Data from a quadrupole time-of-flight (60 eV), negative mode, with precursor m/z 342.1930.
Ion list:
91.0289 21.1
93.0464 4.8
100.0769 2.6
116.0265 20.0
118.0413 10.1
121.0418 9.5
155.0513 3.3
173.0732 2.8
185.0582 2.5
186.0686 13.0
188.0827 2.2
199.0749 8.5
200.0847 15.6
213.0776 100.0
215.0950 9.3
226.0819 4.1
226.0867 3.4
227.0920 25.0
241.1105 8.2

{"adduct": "[M-H]-", "formula": "C18H25N5O2", "smiles": "CCc1cc(=O)[nH]c(-c2ccc(NCCNC(=O)C(C)(C)C)nc2)n1"}
